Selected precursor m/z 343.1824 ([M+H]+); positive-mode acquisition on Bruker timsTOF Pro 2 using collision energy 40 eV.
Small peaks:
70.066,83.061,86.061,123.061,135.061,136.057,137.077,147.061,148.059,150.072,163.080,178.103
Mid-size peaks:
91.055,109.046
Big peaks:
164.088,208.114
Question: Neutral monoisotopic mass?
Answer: 342.1744
Question: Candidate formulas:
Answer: C20H23FN2O2 (+2.2 ppm), C19H28ClFO2 (-3.1 ppm), C14H25F3N2O4 (-4.4 ppm), C12H28ClFN6S (-5.1 ppm); 46 CHNOPSFCl formulas within 10 ppm
Question: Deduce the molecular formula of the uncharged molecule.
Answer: C20H23FN2O2
Question: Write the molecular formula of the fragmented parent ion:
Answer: C20H24FN2O2+
Question: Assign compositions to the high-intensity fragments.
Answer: 208.114 C12H15FNO+, 164.088 C10H11FN+, 147.061 C10H8F+, 136.057 C8H7FN+, 109.046 C7H6F+
Question: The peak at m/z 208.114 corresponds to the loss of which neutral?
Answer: C8H9NO
Question: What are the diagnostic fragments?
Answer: 109.046 = fluorobenzyl
Question: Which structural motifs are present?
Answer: amide, tertiary amine, benzene ring, morpholine, aryl fluoride
Question: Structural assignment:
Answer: CC(C(=O)NCc1ccccc1)N1CCOC(c2cccc(F)c2)C1
